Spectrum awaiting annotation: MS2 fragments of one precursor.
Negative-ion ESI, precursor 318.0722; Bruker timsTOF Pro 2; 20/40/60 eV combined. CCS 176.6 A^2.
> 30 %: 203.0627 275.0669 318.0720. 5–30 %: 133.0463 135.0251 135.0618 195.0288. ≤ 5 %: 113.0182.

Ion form [M-H]-; neutral M computed as 318.0722 + 1.0073 = 319.0795.
Formula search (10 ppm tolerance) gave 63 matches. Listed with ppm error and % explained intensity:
C15H14FN3O2S +1.3 ppm, 100%
C12H15F2N3O3S -2.3 ppm, 100%
C14H16ClF2NO3 +2.5 ppm, 100%
C13H16F2NO4P +3.1 ppm, 100%
C12H12F3N3O4 +4.7 ppm, 100%
Candidates C15H14FN3O2S and C12H12F3N3O4 share identical fragment coverage; final call C15H14FN3O2S (+1.3 ppm, RDBE 10).
Peak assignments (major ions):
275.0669 C14H12FN2OS-, loss of isocyanic acid (CHNO)
135.0618 C9H8F-, loss of C6H5N3O2S
135.0251 C8H4FO-, loss of C7H9N3OS
133.0463 C9H6F-, loss of C6H7N3O2S
Parts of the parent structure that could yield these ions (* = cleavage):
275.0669 *Cc1csc(NC(=O)C2(c3ccc(F)cc3)CC2)n1
135.0618 *C1(c2ccc(F)cc2)CC1
133.0463 *C1(c2ccc(F)cc2)CC1
Match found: C15H14FN3O2S / NC(=O)Cc1csc(NC(=O)C2(c3ccc(F)cc3)CC2)n1
